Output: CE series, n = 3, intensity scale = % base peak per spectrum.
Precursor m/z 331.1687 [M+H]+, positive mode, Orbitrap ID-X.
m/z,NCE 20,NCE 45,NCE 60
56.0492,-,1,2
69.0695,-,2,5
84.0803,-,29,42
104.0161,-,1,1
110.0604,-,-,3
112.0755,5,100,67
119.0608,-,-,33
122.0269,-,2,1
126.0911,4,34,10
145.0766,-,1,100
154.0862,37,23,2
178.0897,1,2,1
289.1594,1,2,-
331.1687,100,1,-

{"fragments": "154.0862 C8H12NO2+, 126.0911 C7H12NO+, 119.0608 C7H7N2+, 112.0755 C6H10NO+", "formula": "C15H26N2O4S", "smiles": "CC(=O)N1CCCC(C(=O)N2CCC(C)(C)S(=O)(=O)CC2)C1"}
